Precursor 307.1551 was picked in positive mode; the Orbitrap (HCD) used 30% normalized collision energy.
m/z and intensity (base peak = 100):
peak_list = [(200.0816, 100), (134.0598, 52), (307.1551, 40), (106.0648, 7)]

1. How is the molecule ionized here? [M+H]+
2. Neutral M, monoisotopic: 306.1481
3. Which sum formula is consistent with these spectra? C18H18N4O
4. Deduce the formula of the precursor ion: C18H19N4O+
5. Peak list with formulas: 200.0816 C11H10N3O+; 134.0598 C8H8NO+; 106.0648 C7H8N+
6. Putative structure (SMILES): CCc1c(C(=O)N(C)c2ccccc2)cnn1-c1ccccn1
